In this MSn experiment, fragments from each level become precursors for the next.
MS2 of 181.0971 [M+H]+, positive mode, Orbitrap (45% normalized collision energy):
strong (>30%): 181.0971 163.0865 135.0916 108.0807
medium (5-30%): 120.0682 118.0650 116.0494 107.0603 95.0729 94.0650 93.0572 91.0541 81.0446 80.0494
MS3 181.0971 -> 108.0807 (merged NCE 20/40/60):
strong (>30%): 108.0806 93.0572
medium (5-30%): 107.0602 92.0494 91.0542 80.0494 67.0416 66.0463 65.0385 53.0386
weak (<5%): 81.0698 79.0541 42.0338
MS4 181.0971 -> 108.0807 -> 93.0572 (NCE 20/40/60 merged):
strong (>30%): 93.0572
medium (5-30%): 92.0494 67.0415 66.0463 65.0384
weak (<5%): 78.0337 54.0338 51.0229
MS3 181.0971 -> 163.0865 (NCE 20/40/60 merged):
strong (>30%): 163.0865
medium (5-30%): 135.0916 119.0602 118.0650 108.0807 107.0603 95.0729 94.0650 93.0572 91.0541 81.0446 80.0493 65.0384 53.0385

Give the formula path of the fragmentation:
C9H13N2O2+ -(H2O)-> C9H11N2O+
Formula	C9H12N2O2
Smiles	O=C(O)c1n[nH]c2c1CCCCC2
